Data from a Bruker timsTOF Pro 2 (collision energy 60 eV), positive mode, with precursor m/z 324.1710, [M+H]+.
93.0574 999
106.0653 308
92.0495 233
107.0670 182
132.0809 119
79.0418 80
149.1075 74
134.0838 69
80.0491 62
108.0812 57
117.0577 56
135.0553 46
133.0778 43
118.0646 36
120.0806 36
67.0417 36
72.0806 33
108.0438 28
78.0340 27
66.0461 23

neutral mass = 323.1634
candidate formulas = C19H21N3O2 (+1.1 ppm), C18H26ClNO2 (-4.6 ppm), C11H26ClN7S (-6.7 ppm), C16H25N3O2S (-9.4 ppm), C15H17N9 (+9.4 ppm); 29 CHNOPSFCl formulas within 10 ppm
formula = C19H21N3O2
fragments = 106.0653 C7H8N+; 93.0574 C6H7N+; 92.0495 C6H6N+
smiles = CC(Oc1ccc(C#N)cc1)C(=O)N(Cc1cccnc1)C(C)C
